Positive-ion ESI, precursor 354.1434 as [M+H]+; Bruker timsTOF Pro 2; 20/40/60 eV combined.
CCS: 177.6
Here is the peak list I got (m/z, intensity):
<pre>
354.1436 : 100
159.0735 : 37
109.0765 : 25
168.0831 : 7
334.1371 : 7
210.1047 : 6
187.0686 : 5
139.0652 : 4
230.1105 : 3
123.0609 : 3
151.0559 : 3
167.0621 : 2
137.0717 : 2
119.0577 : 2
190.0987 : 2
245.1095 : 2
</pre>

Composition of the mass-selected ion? C17H19F3N3O2+. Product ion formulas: 334.1371 C17H18F2N3O2+; 230.1105 C10H14F2N3O+; 139.0652 C7H8FN2+; 109.0765 C6H9N2+. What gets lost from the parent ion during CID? FH (hydrogen fluoride) to 334.1371. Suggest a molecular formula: C17H18F3N3O2. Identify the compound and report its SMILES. Cc1nn(C(F)F)c(C)c1CC(=O)N1CCOc2cccc(F)c2C1.
